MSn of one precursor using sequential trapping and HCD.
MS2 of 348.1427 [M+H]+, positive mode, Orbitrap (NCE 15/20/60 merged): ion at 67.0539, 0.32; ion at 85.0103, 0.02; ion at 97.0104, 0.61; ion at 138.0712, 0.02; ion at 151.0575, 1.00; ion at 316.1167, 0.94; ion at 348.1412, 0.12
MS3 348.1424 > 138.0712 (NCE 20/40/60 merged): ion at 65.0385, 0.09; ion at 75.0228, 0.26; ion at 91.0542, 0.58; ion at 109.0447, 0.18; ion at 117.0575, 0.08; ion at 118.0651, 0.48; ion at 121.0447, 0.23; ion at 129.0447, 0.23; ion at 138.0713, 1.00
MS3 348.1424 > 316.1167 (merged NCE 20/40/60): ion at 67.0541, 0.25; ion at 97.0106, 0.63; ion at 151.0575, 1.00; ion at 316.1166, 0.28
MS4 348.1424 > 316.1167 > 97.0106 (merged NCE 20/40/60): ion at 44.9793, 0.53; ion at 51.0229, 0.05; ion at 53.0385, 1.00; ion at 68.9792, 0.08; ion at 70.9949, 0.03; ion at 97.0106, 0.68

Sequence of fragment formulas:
C19H23FNO2S+ -(C11H14O2S)-> C8H9FN+
C19H23FNO2S+ -(CH4O)-> C18H19FNOS+ -(C13H14FNO)-> C5H5S+
FORMULA	C19H22FNO2S
SMILES	COC(CNC(=O)C1(c2cccs2)CCCC1)c1cccc(F)c1
